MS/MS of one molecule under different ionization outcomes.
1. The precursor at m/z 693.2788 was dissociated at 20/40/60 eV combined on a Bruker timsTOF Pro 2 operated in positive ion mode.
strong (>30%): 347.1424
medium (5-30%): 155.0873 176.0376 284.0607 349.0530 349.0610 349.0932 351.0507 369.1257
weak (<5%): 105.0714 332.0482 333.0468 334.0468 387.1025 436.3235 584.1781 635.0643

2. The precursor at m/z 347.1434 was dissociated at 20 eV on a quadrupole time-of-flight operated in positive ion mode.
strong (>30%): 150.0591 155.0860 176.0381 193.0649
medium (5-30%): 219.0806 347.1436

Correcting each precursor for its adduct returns 346.1358 from 693.2788 as [2M+H]+, 346.1361 from 347.1434 as [M+H]+.
1. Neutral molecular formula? C18H22N2O3S
2. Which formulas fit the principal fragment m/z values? from the [M+H]+ precursor, 176.0381 C6H10NO3S+, 155.0860 C12H11+, 150.0591 C5H12NO2S+
3. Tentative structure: CC(NC(=O)N1CCC(S(C)(=O)=O)C1)c1ccc2ccccc2c1
4. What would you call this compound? 3-methanesulfonyl-N-[1-(naphthalen-2-yl)ethyl]pyrrolidine-1-carboxamide
